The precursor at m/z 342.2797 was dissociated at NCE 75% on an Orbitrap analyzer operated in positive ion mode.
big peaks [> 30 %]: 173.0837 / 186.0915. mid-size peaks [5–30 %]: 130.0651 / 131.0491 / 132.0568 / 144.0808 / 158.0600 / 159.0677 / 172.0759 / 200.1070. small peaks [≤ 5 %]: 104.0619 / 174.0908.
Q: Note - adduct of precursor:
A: [M+H]+
Q: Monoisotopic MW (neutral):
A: 341.2719
Q: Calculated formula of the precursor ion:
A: C23H36NO+
Q: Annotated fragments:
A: 186.0915 C12H12NO+, 173.0837 C11H11NO+, 158.0600 C10H8NO+
Q: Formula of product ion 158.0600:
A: C10H8NO+
Q: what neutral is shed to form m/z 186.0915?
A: C11H24
Q: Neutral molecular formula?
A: C23H35NO
Q: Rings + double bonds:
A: 7
Q: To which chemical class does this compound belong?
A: Quinolines and derivatives / Quinolones and derivatives
Q: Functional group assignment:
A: benzene ring, pyridine, long alkyl chain
Q: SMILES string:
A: CCCCCCCCCCCCCc1cc(=O)c2ccccc2n1C
Q: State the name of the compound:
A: Dihydroevocarpine
